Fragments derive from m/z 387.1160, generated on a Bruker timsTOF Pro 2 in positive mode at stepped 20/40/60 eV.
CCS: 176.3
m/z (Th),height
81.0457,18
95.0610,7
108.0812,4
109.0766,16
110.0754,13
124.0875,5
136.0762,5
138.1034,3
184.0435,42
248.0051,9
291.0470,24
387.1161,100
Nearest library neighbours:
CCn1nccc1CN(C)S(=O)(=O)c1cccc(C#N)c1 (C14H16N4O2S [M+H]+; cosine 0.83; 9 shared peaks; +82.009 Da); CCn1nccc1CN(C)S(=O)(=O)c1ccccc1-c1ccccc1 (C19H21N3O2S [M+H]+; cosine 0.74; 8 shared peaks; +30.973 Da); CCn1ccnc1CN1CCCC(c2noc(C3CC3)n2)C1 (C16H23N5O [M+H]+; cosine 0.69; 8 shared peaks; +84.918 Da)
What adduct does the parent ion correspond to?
[M+H]+
Formulas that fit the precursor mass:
C15H19F5N2O2S (0.0 ppm), C14H21ClF6O3 (+1.0 ppm), C15H22N4O4S2 (+1.2 ppm); 165 CHNOPSFCl formulas within 10 ppm
Anyone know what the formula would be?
C15H22N4O4S2
Assign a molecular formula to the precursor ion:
C15H23N4O4S2+
Can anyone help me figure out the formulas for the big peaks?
291.0470 C10H15N2O4S2+; 248.0051 C8H10NO4S2+; 184.0435 C8H10NO2S+; 109.0766 C6H9N2+; 81.0457 C4H5N2+
Suggested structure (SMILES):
C(C)n1nccc1CN(C)S(=O)(=O)c1cccc(S(=O)(=O)N(C)C)c1
